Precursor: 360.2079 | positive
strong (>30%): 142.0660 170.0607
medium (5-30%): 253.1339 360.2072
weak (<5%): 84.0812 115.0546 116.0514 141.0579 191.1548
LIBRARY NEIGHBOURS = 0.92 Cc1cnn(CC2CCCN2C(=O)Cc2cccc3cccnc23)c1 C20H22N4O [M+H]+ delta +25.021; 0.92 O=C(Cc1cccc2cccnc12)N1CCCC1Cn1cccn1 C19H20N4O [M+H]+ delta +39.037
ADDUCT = [M+H]+
FORMULA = C23H25N3O
PRECURSOR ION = C23H26N3O+
FRAGMENTS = 253.1339 C16H17N2O+, 191.1548 C12H19N2+, 170.0607 C11H8NO+, 142.0660 C10H8N+, 84.0812 C5H10N+
SMILES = CN(CC1CCCN1C(=O)Cc1cccc2cccnc12)c1ccccc1
INSTRUMENT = Bruker timsTOF Pro 2
COLLISION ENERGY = 20/40/60 eV combined
CCS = 184.6
